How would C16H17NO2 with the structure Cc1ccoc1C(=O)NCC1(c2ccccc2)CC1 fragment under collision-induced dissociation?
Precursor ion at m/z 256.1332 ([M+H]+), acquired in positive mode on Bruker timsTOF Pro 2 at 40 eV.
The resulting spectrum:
81.0337	35
91.0547	126
109.0290	999
116.0623	30
131.0865	50
